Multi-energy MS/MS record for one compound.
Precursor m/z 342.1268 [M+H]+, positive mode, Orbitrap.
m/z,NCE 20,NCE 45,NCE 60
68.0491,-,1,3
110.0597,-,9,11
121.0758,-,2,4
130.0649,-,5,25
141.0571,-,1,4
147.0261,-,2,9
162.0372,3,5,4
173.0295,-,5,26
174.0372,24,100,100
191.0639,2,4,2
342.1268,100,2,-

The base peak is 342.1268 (C18H20N3O2S+) when the collision energy is low and 174.0372 (C10H8NS+) when it is high.
FORMULA: C18H19N3O2S
SMILES: Cc1noc(C)c1CCC(=O)NCc1cccnc1-c1cccs1
